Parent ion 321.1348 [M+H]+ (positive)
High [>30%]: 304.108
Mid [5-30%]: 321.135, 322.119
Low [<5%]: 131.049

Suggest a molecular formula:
C18H16N4O2
Structure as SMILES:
n1ccnc2cc(C(=O)NCCc3cccc(C(N)=O)c3)ccc12
Compound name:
N-[2-(3-carbamoylphenyl)ethyl]quinoxaline-6-carboxamide
MS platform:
Orbitrap ID-X
CE:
NCE 20%
